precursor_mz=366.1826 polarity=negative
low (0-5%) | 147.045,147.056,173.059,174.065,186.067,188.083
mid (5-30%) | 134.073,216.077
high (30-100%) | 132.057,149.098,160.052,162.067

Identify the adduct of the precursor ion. [M-H]-
Formula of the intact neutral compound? C21H25N3O3
Give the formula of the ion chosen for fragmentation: C21H24N3O3-
Output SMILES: Cc1ccc(C(C)C)c(OC(C)C(=O)N2CC(=O)Nc3c(C)ccnc32)c1
Which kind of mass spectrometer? Bruker timsTOF Pro 2
Collision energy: 60 eV
CCS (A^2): 191.9
